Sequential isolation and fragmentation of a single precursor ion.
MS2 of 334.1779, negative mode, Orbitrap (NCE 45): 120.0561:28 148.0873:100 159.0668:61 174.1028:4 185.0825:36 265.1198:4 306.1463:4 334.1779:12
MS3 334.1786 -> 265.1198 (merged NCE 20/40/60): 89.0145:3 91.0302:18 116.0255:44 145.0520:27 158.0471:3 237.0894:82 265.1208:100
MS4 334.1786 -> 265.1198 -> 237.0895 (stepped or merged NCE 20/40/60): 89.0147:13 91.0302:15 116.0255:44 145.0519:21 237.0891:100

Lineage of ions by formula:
C18H20N7- -(C4H7N)-> C14H13N6- -(C2H4)-> C12H9N6-
- What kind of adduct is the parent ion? [M-H]-
- Identify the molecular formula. C18H21N7
- Give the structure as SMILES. c1nc(C2CCC2)cc(N2CCN(c3ncnc4cc[nH]c34)CC2)n1
